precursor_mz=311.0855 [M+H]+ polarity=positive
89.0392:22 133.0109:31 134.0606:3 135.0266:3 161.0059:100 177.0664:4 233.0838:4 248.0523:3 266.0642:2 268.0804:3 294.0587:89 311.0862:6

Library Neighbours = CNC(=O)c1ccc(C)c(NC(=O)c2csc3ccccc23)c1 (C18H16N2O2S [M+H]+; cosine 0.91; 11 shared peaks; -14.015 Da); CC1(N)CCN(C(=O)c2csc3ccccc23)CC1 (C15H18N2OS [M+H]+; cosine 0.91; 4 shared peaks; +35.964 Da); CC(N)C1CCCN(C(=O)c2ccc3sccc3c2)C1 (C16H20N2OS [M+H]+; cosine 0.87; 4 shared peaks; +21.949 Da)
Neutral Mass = 310.0776
Formula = C17H14N2O2S
Fragments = 294.0587 C17H12NO2S+; 177.0664 C9H9N2O2+; 161.0059 C9H5OS+; 133.0109 C8H5S+; 89.0392 C7H5+
Neutral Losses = H3N (ammonia) to 294.0587
Groups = amide, benzene ring, thiophene
Smiles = Cc1ccc(C(N)=O)cc1NC(=O)c1csc2ccccc12
Instrument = Bruker timsTOF Pro 2
Collision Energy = 20/40/60 eV combined
Ccs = 178.9
